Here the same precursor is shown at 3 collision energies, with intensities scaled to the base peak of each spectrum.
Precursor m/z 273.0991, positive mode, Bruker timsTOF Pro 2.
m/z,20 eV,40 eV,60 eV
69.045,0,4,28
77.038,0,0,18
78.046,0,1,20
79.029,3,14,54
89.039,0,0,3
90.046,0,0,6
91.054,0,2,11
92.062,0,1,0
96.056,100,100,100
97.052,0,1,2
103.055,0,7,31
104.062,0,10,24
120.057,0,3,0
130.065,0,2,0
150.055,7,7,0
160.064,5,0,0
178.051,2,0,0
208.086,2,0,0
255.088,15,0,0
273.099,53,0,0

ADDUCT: [M+H]+
FRAGMENTS: 255.088 C13H11N4O2+; 104.062 C8H8+; 103.055 C8H7+; 96.056 C4H6N3+; 91.054 C7H7+; 79.029 C4H3N2+; 78.046 C6H6+; 77.038 C6H5+
FORMULA: C13H12N4O3
SMILES: C(Cc1cccc([N+](=O)[O-])c1)C(=O)Nc1cnccn1
NAME: 3-(3-nitrophenyl)-N-(pyrazin-2-yl)propanamide
